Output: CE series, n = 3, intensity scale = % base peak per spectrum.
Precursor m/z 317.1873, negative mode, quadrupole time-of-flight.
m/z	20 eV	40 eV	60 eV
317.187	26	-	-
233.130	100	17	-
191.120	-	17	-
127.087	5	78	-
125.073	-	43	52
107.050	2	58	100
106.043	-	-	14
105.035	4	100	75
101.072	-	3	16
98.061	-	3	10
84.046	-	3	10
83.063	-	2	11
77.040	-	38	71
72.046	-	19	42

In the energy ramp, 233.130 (C13H17N2O2-) starts as the base peak and 107.050 (C7H7O-) ends as it.
1. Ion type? [M-H]-
2. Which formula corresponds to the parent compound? C18H26N2O3
3. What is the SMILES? CC(O)(CC(=O)N1CCN(Cc2ccc(O)cc2)CC1)C1CC1
